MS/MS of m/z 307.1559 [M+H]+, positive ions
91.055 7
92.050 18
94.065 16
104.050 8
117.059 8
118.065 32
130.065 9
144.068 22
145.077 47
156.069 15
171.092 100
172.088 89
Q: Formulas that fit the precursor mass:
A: C18H18N4O (+1.8 ppm), C14H23FO6 (+2.5 ppm), C10H22F4N4S (-4.9 ppm), C13H24FN2O3P (-7.3 ppm), C12H23ClN4O3 (+9.0 ppm); 28 CHNOPSFCl formulas within 10 ppm
Q: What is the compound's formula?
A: C18H18N4O
Q: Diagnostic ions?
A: 91.055 = benzyl/tropylium
Q: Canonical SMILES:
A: Cc1ccc(C(=O)NC(C)c2ccc(-n3ccnc3)cc2)cn1
Q: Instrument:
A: Bruker timsTOF Pro 2
Q: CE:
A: 60 eV
Q: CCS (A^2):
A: 187.9
